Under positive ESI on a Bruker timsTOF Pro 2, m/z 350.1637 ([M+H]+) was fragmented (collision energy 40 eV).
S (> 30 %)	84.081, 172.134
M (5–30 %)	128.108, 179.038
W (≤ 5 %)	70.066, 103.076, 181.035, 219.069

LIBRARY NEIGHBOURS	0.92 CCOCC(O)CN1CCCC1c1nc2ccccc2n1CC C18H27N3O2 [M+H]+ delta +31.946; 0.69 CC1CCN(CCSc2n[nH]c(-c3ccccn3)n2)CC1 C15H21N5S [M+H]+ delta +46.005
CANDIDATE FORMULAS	C18H24ClN3O2 (+2.1 ppm), C8H22ClF2N9O2 (+3.2 ppm), C14H22F3N5S (+4.6 ppm), C11H23N7O4S (+9.2 ppm), C14H20ClN9 (+9.7 ppm); 54 CHNOPSFCl formulas within 10 ppm
FORMULA	C18H24ClN3O2
GROUPS	alcohol, tertiary amine, benzene ring, pyrrolidine, imidazole, aryl chloride
SMILES	CCOCC(O)CN1CCCC1c1nc(-c2ccc(Cl)cc2)c[nH]1
